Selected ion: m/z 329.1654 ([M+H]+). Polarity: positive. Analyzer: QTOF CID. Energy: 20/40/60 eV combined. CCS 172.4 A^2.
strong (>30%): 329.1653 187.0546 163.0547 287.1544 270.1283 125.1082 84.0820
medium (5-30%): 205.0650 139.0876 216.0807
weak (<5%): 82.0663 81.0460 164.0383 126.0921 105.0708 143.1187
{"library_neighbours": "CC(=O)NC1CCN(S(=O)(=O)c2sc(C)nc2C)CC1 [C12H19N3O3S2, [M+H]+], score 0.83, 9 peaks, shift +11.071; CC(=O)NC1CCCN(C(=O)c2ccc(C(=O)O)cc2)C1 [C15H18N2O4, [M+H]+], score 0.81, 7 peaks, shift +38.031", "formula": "C14H24N4O3S", "rdbe": "5", "groups": "amide; sulfonamide; piperidine; pyrazole", "smiles": "S(=O)(=O)(c1cn[nH]c1C(C)(C)C)N1CCCC(NC(C)=O)C1"}
